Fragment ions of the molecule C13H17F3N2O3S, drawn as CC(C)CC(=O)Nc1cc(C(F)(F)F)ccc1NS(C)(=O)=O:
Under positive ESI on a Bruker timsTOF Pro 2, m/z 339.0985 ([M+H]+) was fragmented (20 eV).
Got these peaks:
85.0652 100 C5H9O+
176.0566 65
255.0418 95 C8H10F3N2O2S+
257.0360 3
257.0427 3
260.1140 2 C12H15F3N2O+
339.1002 2 C13H18F3N2O3S+
Collision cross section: 173.2
